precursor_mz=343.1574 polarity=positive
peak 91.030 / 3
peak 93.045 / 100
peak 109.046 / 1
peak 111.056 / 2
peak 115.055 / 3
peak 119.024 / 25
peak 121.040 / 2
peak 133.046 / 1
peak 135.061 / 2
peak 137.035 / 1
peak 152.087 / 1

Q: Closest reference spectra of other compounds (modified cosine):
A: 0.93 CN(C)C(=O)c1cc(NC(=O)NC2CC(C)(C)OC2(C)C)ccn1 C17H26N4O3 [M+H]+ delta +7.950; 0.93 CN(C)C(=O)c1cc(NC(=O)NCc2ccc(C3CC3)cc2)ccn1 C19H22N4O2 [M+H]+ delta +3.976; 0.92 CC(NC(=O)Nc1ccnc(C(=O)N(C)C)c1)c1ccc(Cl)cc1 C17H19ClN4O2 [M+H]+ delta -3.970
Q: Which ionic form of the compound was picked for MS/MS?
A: [M+H]+
Q: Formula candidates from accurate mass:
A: C15H20F2N4O3 (-0.7 ppm), C18H19FN4O2 (+2.7 ppm), C15H20F6N2 (-8.6 ppm), C16H18F4N4 (+9.8 ppm); 56 CHNOPSFCl formulas within 10 ppm
Q: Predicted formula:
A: C18H19FN4O2
Q: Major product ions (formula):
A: 119.024 C6H3N2O+
Q: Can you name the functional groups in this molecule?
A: amide, urea, benzene ring, pyridine, aryl fluoride
Q: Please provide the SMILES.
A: C1CC1(NC(=O)Nc1ccnc(C(=O)N(C)C)c1)c1ccccc1F
Q: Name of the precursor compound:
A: 4-({[1-(2-fluorophenyl)cyclopropyl]carbamoyl}amino)-N,N-dimethylpyridine-2-carboxamide
Q: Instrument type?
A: Bruker timsTOF Pro 2
Q: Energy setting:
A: 60 eV
Q: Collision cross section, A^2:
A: 181.0
